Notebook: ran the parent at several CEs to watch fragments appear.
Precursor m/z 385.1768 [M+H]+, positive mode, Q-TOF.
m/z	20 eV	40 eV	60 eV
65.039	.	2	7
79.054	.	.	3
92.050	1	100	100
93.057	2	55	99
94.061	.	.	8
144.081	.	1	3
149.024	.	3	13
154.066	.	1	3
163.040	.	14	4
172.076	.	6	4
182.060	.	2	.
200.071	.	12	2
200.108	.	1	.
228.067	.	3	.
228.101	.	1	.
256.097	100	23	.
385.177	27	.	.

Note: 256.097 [C15H14NO3+] is the top peak at low CE, replaced by 92.050 [C6H6N+] once the energy is high.
Identify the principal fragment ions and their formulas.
256.097 C15H14NO3+, 200.071 C12H10NO2+, 163.040 C9H7O3+, 93.057 C6H7N+, 92.050 C6H6N+
Deduce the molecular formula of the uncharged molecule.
C21H24N2O5
Deduced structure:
CCOc1cc(C(=O)N2CCC(C(=O)O)CC2)ccc1OCc1cccnc1
